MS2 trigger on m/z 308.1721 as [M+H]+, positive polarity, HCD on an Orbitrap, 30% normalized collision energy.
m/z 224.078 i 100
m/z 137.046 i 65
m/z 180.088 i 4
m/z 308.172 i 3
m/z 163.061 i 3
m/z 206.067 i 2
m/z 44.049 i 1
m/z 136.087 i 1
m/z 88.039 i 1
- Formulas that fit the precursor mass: C14H21N5O3 (+1.3 ppm), C11H22FN5O4 (-2.5 ppm), C9H22ClN9O (+4.0 ppm), C13H26ClN3O3 (-4.7 ppm); 7 CHNOPSFCl formulas within 5 ppm
- Determine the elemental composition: C14H21N5O3
- Which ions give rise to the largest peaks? 224.078 C8H10N5O3+; 180.088 C7H10N5O+; 137.046 C5H5N4O+
- Functional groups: carbamate
- Canonical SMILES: CC(C)CC(C)OC(=O)NC(C)c1nnc2c(=O)[nH]ccn12
